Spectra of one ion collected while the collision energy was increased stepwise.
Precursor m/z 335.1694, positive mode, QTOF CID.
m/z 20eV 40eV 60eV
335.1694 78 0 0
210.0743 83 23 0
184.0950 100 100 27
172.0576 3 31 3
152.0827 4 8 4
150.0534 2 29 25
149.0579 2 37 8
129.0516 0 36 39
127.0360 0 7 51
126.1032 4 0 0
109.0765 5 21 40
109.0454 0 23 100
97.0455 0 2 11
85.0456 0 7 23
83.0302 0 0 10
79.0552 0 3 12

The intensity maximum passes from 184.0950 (C7H13F3NO+) at low energy to 109.0454 (C4H7F2O+) at high energy.
{"adduct": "[M+H]+", "fragments": "210.0743 C8H11F3NO2+, 184.0950 C7H13F3NO+, 150.0534 C6H7F3N+, 149.0579 C7H8F3+, 129.0516 C7H7F2+, 127.0360 C4H6F3O+, 109.0765 C6H9N2+, 109.0454 C4H7F2O+", "formula": "C14H21F3N4O2", "smiles": "Cn1cc(CCNC(=O)N2CCC(C(O)C(F)(F)F)CC2)cn1", "name": "N-[2-(1-methyl-1H-pyrazol-4-yl)ethyl]-4-(2,2,2-trifluoro-1-hydroxyethyl)piperidine-1-carboxamide"}
